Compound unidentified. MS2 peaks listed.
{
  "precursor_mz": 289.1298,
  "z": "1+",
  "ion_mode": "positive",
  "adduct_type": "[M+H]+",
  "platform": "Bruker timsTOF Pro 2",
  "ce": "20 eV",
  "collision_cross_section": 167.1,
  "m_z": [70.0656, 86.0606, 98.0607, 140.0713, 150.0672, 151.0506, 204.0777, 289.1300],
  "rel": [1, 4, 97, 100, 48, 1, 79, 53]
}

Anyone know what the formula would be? C14H16N4O3. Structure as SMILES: COc1ccc(-c2noc(CCN3CCCC3=O)n2)cn1.
